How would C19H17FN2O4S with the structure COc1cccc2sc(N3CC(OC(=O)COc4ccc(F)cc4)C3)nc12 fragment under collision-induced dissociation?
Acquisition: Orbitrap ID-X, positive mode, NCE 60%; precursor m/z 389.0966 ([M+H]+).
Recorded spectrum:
Ion m/z: 151.0085 177.0245 178.0197 179.0402 192.0481 193.0434 203.0277 204.0355 205.0071 205.0433 217.0437 219.0592
I: 2 16 4 7 4 9 100 69 9 2 2 55
ann: [C7H5NOS+] [C9H7NOS+] [C8H6N2OS+] - [C10H10NOS+] [C9H9N2OS+] [C10H7N2OS+] [C10H8N2OS+] - [C10H9N2OS+] - [C11H11N2OS+]
